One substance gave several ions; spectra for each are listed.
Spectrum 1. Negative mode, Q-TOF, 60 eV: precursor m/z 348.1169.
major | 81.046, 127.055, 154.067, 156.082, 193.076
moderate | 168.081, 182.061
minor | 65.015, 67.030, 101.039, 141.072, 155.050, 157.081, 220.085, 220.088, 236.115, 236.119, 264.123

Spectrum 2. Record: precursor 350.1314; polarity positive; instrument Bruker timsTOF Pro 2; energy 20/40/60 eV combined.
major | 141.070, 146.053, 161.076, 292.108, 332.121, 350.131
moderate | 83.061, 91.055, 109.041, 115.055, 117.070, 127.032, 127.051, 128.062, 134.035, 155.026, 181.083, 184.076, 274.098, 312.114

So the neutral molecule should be 349.1242 from 348.1169 as [M-H]-; 349.1241 from 350.1314 as [M+H]+.
From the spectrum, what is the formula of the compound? C17H17F2N3O3. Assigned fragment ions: from the [M+H]+ precursor, 332.121 C17H16F2N3O2+; 292.108 C17H14N3O2+; 161.076 C11H10F+; 141.070 C11H9+; 115.055 C9H7+. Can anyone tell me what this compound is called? 5-{[(3,3-difluoro-1-phenylcyclobutyl)methyl]carbamoyl}-1-methyl-1H-pyrazole-4-carboxylic acid. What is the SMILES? Cn1ncc(C(=O)O)c1C(=O)NCC1(c2ccccc2)CC(F)(F)C1.
